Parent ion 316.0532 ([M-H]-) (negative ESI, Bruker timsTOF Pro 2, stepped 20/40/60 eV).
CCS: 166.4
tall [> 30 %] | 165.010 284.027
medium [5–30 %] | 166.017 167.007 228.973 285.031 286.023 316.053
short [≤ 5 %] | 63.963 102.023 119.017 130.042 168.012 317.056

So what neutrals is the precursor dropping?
CH4O (methanol) to 284.027
Proposed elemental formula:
C12H16ClN3O3S
Structure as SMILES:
O=S(=O)(CC(CC)OC)Nc1ccc(Cl)c2cn[nH]c12
